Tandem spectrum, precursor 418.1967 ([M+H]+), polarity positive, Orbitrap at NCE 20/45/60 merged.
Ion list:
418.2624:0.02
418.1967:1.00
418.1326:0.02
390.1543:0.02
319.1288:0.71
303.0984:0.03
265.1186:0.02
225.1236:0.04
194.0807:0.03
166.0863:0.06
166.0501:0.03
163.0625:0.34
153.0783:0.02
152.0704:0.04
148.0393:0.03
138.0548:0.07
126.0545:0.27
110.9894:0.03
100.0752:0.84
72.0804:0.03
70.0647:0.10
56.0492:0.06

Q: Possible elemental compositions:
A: C14H30ClF2N7OS (+1.2 ppm), C21H27N3O6 (-1.3 ppm), C19H26F3N3O4 (+4.5 ppm); 52 CHNOPSFCl formulas within 5 ppm
Q: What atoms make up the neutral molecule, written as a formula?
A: C21H27N3O6
Q: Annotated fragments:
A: 319.1288 C16H19N2O5+, 163.0625 C9H9NO2+, 100.0752 C5H10NO+
Q: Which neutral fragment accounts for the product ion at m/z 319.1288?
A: C5H9NO
Q: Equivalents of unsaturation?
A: 10
Q: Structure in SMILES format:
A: COc1ccc(NC(=O)Cn2cc(OC)c(=O)cc2CN2CCOCC2)cc1OC
